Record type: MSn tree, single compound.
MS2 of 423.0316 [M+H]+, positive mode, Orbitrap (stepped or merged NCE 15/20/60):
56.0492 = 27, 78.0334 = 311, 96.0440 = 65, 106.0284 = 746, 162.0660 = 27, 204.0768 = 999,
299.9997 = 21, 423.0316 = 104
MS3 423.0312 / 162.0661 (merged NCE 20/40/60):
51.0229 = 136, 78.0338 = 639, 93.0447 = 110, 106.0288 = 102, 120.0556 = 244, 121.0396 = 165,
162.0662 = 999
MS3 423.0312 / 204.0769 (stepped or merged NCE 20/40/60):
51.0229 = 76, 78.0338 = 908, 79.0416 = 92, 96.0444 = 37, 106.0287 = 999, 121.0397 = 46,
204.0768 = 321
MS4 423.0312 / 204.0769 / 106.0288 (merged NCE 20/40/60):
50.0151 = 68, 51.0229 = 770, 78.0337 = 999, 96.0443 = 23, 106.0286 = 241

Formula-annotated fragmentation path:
C16H16IN4O2+, minus C8H8INO gives C8H8N3O+
C16H16IN4O2+, minus C6H6IN gives C10H10N3O2+, minus C4H6N2O gives C6H4NO+
1. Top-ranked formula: C16H15IN4O2
2. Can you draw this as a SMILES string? c1ccc(C(=O)NN=C(C)CC(=O)Nc2ccc(I)cc2)cn1
